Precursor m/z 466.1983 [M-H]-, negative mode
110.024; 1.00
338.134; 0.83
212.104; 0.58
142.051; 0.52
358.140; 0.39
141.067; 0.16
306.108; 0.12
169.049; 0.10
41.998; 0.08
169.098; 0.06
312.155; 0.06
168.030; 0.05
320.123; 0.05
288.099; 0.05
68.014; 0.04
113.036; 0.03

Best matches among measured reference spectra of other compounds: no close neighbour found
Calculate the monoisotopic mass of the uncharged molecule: 467.2068
Formula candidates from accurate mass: C19H30N7O5P (+2.1 ppm), C22H30FN3O7 (-2.6 ppm), C20H30ClF4N5O (-4.1 ppm), C18H34FN5O4S2 (+4.2 ppm); 91 CHNOPSFCl formulas within 5 ppm
Q: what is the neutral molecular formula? C22H30FN3O7
Class-specific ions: 41.998 = cyanate
RDBE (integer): 9
Detected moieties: ester; amide; ketone; methoxy; carbamate; benzene ring
Inferred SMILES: COC(=O)CC(NC(=O)C(C)NC(=O)C(NC(=O)OCc1ccccc1)C(C)C)C(=O)CF
Instrument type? Orbitrap ID-X
CE: NCE 20/30/60 merged
